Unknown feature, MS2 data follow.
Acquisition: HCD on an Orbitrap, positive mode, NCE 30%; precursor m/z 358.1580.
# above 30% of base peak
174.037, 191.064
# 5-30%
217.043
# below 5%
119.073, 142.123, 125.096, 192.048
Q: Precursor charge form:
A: [M+H]+
Q: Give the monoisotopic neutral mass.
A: 357.1511
Q: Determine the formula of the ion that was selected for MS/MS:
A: C19H24N3O2S+
Q: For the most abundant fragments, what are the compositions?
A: 217.043 C11H9N2OS+, 191.064 C10H11N2S+, 174.037 C10H8NS+
Q: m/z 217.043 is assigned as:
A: C11H9N2OS+
Q: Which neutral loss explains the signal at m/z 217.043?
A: C8H15NO
Q: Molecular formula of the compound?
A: C19H23N3O2S
Q: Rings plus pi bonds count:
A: 10
Q: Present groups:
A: urea; benzene ring; thiazole
Q: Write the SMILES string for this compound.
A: O=C(NCc1csc(-c2ccccc2)n1)NC1CCCC2OCCC12
